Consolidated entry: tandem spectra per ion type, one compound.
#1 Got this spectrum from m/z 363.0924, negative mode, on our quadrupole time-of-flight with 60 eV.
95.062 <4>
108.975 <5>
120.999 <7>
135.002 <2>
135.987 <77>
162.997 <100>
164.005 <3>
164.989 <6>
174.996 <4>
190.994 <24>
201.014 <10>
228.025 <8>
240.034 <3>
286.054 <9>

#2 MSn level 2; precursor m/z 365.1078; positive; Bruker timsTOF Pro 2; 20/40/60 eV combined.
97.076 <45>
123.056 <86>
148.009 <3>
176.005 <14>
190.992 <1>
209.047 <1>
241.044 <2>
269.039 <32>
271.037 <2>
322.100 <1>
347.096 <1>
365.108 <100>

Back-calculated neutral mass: 364.0997 from 363.0924 as [M-H]-, 364.1005 from 365.1078 as [M+H]+.
Question: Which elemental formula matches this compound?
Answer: C19H16N4O2S
Question: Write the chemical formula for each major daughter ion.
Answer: from the [M-H]- precursor, 286.054 C13H10N4O2S-, 190.994 C8H3N2O2S-, 162.997 C7H3N2OS-, 120.999 C6H3NS-, 95.062 C5H7N2-
Question: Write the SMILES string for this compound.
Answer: O(c1ccccc1)c1ccc2nc(NC(=O)c3cc(C)nn3C)sc2c1
Question: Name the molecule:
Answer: 1,3-dimethyl-N-(6-phenoxy-1,3-benzothiazol-2-yl)-1H-pyrazole-5-carboxamide
